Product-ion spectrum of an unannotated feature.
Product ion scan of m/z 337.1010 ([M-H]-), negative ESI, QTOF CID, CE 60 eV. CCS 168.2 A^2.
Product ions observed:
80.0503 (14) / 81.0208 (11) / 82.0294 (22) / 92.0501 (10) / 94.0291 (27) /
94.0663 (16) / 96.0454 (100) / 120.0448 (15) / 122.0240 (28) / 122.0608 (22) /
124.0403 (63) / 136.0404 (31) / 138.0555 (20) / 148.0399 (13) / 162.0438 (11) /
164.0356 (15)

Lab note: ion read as [M-H]-, so M = 337.1010 + 1.0073 = 338.1083 Da.
Formula: C16H16F2N2O4, +1.4 ppm, RDBE 9 (one of 81 candidates at 10 ppm).
Reading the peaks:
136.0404 C7H6NO2-, loss of C9H9F2NO2
124.0403 C6H6NO2-, loss of C10H9F2NO2
122.0608 C7H8NO-, loss of C9H7F2NO3
122.0240 C6H4NO2-, loss of C10H11F2NO2
96.0454 C5H6NO-, loss of C11H9F2NO3
94.0291 C5H4NO-, loss of C11H11F2NO3
82.0294 C4H4NO-, loss of C12H11F2NO3
Cleavage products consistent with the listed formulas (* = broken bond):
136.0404 *Cn1c(C)cc(O)cc1=O
124.0403 *n1c(C)cc(O)cc1=O
122.0240 *n1c(C)cc(O)cc1=O
Output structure Cc1cc(O)cc(=O)n1CC(=O)NCc1cccc(OC(F)F)c1, formula C16H16F2N2O4.
